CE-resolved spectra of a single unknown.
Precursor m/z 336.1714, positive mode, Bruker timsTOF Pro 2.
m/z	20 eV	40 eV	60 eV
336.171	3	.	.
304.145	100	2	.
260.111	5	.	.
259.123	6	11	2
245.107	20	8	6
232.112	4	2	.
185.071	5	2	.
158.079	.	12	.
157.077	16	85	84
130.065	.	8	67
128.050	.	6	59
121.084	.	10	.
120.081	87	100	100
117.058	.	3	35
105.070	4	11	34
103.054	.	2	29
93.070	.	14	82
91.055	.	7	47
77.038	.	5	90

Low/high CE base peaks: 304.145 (C19H18N3O+) / 120.081 (C8H10N+).
Adduct	[M+H]+
Fragments	304.145 C19H18N3O+; 157.077 C10H9N2+; 130.065 C9H8N+; 128.050 C9H6N+; 120.081 C8H10N+; 117.058 C8H7N+; 105.070 C8H9+; 103.054 C8H7+
Formula	C20H21N3O2
Smiles	COCc1ccccc1CNC(=O)Cc1cnn(-c2ccccc2)c1
